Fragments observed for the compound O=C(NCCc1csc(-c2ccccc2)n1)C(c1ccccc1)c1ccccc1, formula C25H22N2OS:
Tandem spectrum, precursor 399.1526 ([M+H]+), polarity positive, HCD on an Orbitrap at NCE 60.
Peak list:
# Mid, 5-30%
85.0103 / 152.0619 / 165.0699 [C13H9+] / 166.0775 [C13H10+] / 176.0529 [C10H10NS+] / 188.0528 [C11H10NS+]
# High, >30%
167.0854 [C13H11+]
